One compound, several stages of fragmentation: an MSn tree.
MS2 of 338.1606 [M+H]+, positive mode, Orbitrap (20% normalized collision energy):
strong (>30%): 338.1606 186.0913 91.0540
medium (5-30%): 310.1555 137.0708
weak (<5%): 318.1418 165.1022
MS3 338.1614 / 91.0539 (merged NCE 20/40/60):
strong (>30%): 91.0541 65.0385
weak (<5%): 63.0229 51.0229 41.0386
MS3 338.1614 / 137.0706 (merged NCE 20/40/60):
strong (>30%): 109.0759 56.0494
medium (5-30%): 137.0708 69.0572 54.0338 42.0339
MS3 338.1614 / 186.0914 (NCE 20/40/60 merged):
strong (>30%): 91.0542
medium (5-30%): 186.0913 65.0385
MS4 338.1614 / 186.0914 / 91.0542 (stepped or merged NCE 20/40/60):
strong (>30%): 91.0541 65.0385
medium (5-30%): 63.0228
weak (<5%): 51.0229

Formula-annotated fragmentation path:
C18H20N5O2+, minus C11H13N5O2 gives C7H7+
C18H20N5O2+, minus C6H8N4O gives C12H12NO+, minus C5H5NO gives C7H7+
- From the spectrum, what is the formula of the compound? C18H19N5O2
- Enter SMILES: Cc1cn2nncc2c(=O)n1CC1CC(=O)N(Cc2ccccc2)C1
